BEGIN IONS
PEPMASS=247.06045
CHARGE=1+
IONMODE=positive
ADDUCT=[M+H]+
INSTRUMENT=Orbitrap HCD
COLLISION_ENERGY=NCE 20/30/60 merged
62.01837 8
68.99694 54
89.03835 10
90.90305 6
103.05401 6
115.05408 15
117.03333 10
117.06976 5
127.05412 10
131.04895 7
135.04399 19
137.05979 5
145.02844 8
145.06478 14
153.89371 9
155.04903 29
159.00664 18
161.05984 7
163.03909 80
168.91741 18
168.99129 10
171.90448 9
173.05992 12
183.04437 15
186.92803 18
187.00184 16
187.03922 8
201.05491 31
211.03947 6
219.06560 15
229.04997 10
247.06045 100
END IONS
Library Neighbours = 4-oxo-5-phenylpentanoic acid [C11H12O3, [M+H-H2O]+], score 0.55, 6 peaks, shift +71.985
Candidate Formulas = C5H12ClFN4O4 (+0.3 ppm), C13H10O5 (+1.4 ppm), C8H13F3O3S (-2.3 ppm), C8H11ClN4O3 (+4.9 ppm); 12 CHNOPSFCl formulas within 5 ppm
Formula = C13H10O5
Neutral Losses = H2O (water) to 229.04997, CO (carbon monoxide) to 219.06560, H4O2 (two waters) to 211.03947
Class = Phenols / Benzenediols
Groups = phenol, benzene ring
Smiles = O=c1cc(O)cc(C=Cc2ccc(O)c(O)c2)o1
Name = hispidin
Main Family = Hymenochaetaceae
